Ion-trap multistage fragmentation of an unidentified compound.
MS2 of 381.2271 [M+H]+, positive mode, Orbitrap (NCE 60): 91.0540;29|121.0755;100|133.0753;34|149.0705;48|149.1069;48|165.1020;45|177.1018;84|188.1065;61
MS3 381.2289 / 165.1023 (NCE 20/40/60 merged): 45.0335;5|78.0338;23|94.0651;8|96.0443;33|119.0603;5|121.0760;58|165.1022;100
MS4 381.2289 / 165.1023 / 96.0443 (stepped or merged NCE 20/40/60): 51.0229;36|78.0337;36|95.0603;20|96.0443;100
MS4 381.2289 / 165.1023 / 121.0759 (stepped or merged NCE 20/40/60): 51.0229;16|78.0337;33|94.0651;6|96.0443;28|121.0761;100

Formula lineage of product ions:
C22H29N4O2+, minus C13H16N2O gives C9H13N2O+, minus C4H7N gives C5H6NO+
C22H29N4O2+, minus C13H16N2O gives C9H13N2O+, minus C2H4O gives C7H9N2+
1. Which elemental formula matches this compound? C22H28N4O2
2. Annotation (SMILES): O=C(NCc1cccnc1N1CCOCC1)N1CCCC1Cc1ccccc1
